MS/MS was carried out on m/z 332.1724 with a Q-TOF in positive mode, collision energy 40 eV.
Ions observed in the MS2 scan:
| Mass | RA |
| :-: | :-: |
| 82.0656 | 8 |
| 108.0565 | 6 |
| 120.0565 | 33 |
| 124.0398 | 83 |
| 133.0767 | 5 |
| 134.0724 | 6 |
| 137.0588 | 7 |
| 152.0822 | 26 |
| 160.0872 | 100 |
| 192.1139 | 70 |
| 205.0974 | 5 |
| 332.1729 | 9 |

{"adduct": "[M+H]+", "formula": "C16H21N5O3", "smiles": "c1cc(N2CC(OC)CC2CNC(=O)c2ncoc2CC)ncn1"}
